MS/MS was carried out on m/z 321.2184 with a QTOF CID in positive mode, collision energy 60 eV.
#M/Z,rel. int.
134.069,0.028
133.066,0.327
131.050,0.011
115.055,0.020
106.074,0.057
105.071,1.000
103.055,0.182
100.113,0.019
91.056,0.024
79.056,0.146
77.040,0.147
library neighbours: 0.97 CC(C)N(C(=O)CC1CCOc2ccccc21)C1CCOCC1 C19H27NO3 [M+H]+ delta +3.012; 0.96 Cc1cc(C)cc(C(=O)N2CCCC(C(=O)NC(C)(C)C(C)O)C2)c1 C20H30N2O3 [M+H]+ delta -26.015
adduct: [M+H]+
candidate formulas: C15H29FN2O4 (0.0 ppm), C18H28N2O3 (+3.5 ppm), C13H29ClN6O (+6.2 ppm); 16 CHNOPSFCl formulas within 10 ppm
formula: C18H28N2O3
rdbe: 6
smiles: CC(C)(C)C(CCO)NCC(=O)NC1CCOc2ccccc21
